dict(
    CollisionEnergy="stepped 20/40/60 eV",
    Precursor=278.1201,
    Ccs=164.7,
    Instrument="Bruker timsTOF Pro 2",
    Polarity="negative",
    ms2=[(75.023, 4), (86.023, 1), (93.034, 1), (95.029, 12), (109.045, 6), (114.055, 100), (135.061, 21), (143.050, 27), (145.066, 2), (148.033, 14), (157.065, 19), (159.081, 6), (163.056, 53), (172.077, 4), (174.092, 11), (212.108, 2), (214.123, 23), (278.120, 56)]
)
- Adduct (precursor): [M-H]-
- Formula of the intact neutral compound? C15H18FNO3
- Structure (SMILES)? CC(Cc1ccccc1F)C(=O)N(CC(=O)O)C1CC1
